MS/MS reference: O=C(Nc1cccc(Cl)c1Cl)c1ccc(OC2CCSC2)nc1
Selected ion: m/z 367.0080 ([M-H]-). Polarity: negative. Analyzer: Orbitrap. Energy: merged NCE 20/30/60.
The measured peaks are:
**Less abundant (5-30%)** 245.0111, 278.9712, 280.9869
**Abundant (>30%)** 367.0063
